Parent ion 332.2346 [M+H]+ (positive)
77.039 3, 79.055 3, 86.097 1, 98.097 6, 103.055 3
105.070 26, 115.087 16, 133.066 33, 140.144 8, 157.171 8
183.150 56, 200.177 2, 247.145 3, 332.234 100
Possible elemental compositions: C17H34NO3P (-0.9 ppm), C12H29N9S (+2.0 ppm), C19H29N3O2 (+4.1 ppm); 13 CHNOPSFCl formulas within 10 ppm. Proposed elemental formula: C19H29N3O2. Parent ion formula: C19H30N3O2+. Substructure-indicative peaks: 77.039 = phenyl. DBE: 7. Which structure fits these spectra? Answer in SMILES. CC(CNC(=O)NC1CCOc2ccccc21)CN1CCCCC1. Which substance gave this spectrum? 3-(3,4-dihydro-2H-1-benzopyran-4-yl)-1-[2-methyl-3-(piperidin-1-yl)propyl]urea. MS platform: Bruker timsTOF Pro 2. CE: stepped 20/40/60 eV.
